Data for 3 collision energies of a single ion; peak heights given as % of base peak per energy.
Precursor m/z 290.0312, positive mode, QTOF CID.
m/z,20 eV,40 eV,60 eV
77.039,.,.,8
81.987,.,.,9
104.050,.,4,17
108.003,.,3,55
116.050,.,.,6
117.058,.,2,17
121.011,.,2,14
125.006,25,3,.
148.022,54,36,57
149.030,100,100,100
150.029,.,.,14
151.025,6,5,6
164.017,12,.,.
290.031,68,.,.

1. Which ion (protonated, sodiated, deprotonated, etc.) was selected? [M+H]+
2. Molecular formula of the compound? C14H11NO2S2
3. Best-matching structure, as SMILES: O=S(=O)(Cc1nc2ccccc2s1)c1ccccc1
